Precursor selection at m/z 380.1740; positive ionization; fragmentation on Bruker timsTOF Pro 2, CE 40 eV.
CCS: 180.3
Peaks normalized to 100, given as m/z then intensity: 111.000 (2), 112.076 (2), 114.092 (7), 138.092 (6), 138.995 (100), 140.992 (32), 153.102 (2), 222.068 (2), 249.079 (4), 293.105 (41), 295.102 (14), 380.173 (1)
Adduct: [M+H]+
Formula: C19H26ClN3O3
Name: 1-(2-chlorobenzoyl)-N-[2-(morpholin-4-yl)ethyl]piperidine-4-carboxamide
Smiles: C1COCCN1CCNC(=O)C1CCN(C(=O)c2ccccc2Cl)CC1
